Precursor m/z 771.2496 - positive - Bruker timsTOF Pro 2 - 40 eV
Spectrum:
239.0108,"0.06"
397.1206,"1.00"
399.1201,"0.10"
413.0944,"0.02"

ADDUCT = [2M+Na]+
NEUTRAL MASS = 374.1300
FORMULA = C19H22N2O4S
RDBE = 10
SMILES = CNS(=O)(=O)c1ccc(C(=O)N2CC3CCCCC32c2ccccc2)o1
